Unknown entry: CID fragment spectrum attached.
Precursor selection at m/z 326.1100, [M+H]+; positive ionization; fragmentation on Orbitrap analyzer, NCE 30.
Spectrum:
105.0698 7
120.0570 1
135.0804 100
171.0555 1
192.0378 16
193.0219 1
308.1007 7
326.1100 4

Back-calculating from [M+H]+, 326.1100 - 1.0073 yields a neutral mass of 325.1027 Da.
31 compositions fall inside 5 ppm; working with C15H14F3N3O2 (-3.3 ppm; RDBE 9).
Main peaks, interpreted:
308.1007 C15H13F3N3O+, loss of water (H2O)
192.0378 C6H5F3N3O+, loss of C9H10O
135.0804 C9H11O+, loss of C6H4F3N3O
105.0698 C8H9+, loss of C7H6F3N3O2
Our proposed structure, COc1cccc(CCNC(=O)c2nccc(C(F)(F)F)n2)c1, matches the formula C15H14F3N3O2.
